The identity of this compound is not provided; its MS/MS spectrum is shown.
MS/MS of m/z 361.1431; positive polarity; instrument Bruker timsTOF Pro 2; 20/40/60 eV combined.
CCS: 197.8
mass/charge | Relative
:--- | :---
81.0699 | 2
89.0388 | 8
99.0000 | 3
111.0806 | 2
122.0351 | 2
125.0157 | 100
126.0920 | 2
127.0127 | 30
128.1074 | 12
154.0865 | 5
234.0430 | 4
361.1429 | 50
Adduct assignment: [M+H]+. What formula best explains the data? C18H21ClN4O2. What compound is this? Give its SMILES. O=C(Nc1cnn(Cc2ccc(Cl)cc2)c1)N1CCC2(CCOC2)C1.
